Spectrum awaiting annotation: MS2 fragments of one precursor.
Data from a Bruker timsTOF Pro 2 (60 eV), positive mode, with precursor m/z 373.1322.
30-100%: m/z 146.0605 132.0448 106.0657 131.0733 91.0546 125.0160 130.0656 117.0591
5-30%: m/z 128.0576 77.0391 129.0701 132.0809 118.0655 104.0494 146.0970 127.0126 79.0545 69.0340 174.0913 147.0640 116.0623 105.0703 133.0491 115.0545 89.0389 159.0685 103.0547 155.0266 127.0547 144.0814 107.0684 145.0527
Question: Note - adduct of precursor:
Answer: [M+H]+
Question: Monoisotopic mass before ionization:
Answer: 372.1241
Question: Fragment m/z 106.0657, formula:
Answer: C7H8N+
Question: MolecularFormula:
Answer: C20H21ClN2O3
Question: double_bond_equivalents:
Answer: 11
Question: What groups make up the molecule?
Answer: amide, methoxy, benzene ring, aryl chloride
Question: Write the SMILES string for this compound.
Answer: COc1ccc(Cl)cc1CC(=O)NCc1cccc(NC(=O)C2CC2)c1
